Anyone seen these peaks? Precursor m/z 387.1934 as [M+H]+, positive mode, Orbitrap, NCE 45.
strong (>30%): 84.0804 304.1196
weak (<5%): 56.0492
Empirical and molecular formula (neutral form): C22H22N6O
Which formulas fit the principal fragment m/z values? 304.1196 C17H14N5O+, 84.0804 C5H10N+, 56.0492 C3H6N+
Are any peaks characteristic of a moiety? 84.0804 = tetrahydropyridinium (piperidine type)
Detected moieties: secondary amine; benzene ring; piperidine; pyrazole; pyrimidine
Top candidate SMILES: Nc1ncnc2c1c(-c1ccc(Oc3ccccc3)cc1)nn2C1CCCNC1
Compound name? Btk inhibitor 1
